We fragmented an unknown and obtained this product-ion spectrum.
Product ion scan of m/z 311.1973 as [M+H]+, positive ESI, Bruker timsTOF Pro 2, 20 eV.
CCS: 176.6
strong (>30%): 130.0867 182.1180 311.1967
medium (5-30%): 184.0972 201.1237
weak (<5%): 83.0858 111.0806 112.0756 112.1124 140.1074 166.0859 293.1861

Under [M+H]+, neutral M equals 311.1973 - 1.0073 = 310.1900 Da.
Searched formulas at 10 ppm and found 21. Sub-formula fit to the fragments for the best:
C9H26N8O2S +0.3 ppm, 99%
C16H26N2O4 +2.5 ppm, 100%
C10H27N6O3P +5.8 ppm, 58%
C9H23FN8O3 +7.4 ppm, 92%
Equal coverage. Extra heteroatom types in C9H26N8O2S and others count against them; C16H26N2O4 stands (+2.5 ppm, RDBE 5).
Candidate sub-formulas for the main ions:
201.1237 C9H17N2O3+, loss of C7H10O
184.0972 C9H14NO3+, loss of C7H13NO
182.1180 C10H16NO2+, loss of C6H11NO2
130.0867 C6H12NO2+, loss of C10H15NO2
83.0858 C6H11+, loss of C10H16N2O4
Best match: O=C(O)C1CCCN(C(=O)CCNC(=O)C2CCCCC2)C1 [C16H26N2O4]
